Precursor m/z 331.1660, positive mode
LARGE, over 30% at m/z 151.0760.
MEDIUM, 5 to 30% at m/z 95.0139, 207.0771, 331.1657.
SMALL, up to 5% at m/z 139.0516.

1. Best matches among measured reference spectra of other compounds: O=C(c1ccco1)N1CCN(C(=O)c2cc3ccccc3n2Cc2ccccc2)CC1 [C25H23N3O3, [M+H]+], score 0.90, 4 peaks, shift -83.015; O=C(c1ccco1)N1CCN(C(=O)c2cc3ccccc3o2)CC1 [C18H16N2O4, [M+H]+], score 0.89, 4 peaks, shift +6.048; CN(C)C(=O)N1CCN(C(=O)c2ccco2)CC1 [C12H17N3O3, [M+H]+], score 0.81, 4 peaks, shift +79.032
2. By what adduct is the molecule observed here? [M+H]+
3. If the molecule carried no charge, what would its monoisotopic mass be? 330.1580
4. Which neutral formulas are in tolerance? C18H22N2O4 (+2.3 ppm), C13H22F4N2O3 (+6.3 ppm), C17H25F2O2P (+8.2 ppm); 48 CHNOPSFCl formulas within 10 ppm
5. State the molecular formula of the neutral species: C18H22N2O4
6. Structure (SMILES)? c1coc(C(=O)N2CCN(C(=O)c3cc(CC)c(CC)o3)CC2)c1
7. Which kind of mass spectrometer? Bruker timsTOF Pro 2
8. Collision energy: 20 eV
9. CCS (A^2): 184.4
